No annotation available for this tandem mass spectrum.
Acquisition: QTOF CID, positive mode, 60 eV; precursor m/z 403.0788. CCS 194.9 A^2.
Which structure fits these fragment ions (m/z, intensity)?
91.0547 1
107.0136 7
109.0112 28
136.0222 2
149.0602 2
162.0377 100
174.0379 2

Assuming [M+H]+, what neutral mass results? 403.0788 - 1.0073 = 402.0715 Da.
Elemental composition C19H18N2O4S2 (+1.8 ppm, RDBE 12), picked from 244 formulas within 10 ppm.
Peak-by-peak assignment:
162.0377 C9H8NS+, loss of C10H11NO4S
107.0136 C6H3O2+, loss of C13H16N2O2S2
Identity: 2-[1-(3,4-dihydro-2H-1,5-benzodioxepine-7-sulfonyl)azetidin-3-yl]-1,3-benzothiazole, C19H18N2O4S2, structure O=S(=O)(c1ccc2c(c1)OCCCO2)N1CC(c2nc3ccccc3s2)C1.
